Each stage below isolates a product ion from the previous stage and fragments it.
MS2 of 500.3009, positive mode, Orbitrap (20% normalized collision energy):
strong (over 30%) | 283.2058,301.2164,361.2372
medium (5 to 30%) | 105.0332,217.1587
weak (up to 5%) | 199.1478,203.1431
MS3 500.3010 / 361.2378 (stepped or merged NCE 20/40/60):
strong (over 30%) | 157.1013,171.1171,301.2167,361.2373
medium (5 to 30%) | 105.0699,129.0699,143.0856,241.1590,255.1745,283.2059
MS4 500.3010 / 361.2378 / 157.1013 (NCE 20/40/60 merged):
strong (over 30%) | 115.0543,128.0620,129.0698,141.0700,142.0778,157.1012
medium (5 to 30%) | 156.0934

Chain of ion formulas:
C29H42NO6+, minus C7H9NO2 gives C22H33O4+, minus C10H20O4 gives C12H13+
Precursor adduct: [M+NH4]+
Composition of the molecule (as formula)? C29H38O6
What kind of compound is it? Lipids and lipid-like molecules > Prenol lipids > Diterpenoids
Propose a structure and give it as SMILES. CC(=O)OC1C(OC(=O)c2ccccc2)C2C(C)(C)CC(=O)CC2(C)C23CCC(C)(C2)C(O)CC13
